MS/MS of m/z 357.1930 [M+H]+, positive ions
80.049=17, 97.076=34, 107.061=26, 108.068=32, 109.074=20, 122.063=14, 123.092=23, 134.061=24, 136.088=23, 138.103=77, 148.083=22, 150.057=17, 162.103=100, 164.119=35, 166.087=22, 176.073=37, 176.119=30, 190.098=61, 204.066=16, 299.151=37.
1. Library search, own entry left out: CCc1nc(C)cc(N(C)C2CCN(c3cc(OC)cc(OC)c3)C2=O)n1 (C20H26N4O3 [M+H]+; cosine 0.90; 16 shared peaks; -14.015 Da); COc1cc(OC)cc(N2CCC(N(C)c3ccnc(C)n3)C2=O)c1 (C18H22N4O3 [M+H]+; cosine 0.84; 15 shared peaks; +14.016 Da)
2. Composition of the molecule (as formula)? C19H24N4O3
3. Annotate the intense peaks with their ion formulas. 299.151 C16H19N4O2+, 190.098 C10H12N3O+, 176.073 C10H10NO2+, 162.103 C9H12N3+, 138.103 C7H12N3+
4. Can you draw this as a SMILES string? Cc1nc(C)cc(N(C)C2CCN(c3cc(OC)cc(OC)c3)C2=O)n1
5. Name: 1-(3,5-dimethoxyphenyl)-3-[(2,6-dimethylpyrimidin-4-yl)(methyl)amino]pyrrolidin-2-one
6. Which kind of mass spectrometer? Bruker timsTOF Pro 2
7. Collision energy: 60 eV
8. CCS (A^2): 195.5
